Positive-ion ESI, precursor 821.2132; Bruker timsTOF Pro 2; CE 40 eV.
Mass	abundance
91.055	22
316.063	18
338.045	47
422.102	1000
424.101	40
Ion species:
[2M+Na]+
Empirical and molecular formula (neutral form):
C19H20F3NO3S
Structure, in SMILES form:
c1cccc(CN(C(CO)C2CC2)S(=O)(=O)c2ccccc2C(F)(F)F)c1
